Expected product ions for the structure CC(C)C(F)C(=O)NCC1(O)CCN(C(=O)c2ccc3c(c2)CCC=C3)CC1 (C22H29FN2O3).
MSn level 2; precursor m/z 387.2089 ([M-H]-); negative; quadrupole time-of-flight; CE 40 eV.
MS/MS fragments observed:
98.061[8%] "C5H8NO-"; 112.076[4%] "C6H10NO-"; 118.067[30%] "C5H9FNO-"; 129.071[10%] "C10H9-"; 166.088[5%];
172.077[100%] "C11H10NO-"; 186.093[7%] "C9H13FNO2-"; 200.108[16%] "C13H14NO-"; 238.122[6%] "C16H16NO-"; 250.124[27%];
265.136[3%] "C14H18FN2O2-"; 365.185[5%]; 367.206[8%] "C22H27N2O3-"; 369.198[3%] "C22H26FN2O2-"; 387.213[3%]
